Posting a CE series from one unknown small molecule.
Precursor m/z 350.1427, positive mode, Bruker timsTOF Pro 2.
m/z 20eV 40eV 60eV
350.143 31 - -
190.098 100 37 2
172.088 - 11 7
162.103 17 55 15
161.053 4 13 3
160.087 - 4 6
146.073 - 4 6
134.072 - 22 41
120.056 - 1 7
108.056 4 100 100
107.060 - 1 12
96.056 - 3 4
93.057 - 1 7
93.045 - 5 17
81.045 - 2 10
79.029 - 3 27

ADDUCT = [M+H]+
FORMULA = C16H17F2N5O2
NAME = N-[3-(difluoromethoxy)pyridin-2-yl]-1-(pyrazin-2-yl)piperidine-4-carboxamide
SMILES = c1cncc(N2CCC(C(=O)Nc3ncccc3OC(F)F)CC2)n1
